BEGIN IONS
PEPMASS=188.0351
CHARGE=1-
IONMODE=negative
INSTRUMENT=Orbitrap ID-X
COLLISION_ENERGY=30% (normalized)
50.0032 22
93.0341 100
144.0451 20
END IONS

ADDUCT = [M-H]-
NEUTRAL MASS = 189.0426
CANDIDATE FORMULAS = C8H9F2NS (0.0 ppm), C10H7NO3 (-1.1 ppm), C5H8ClN5O (+3.4 ppm)
FORMULA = C10H7NO3
FRAGMENTS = 144.0451 C9H6NO-; 93.0341 C6H5O-; 50.0032 C3N-
CLASS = Cinnamic acids and derivatives / Hydroxycinnamic acids and derivatives
GROUPS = carboxylic acid, phenol, nitrile, benzene ring
SMILES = O=C(O)C(C#N)=Cc1ccc(O)cc1
NAME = alpha-cyano-4-hydroxycinnamic acid
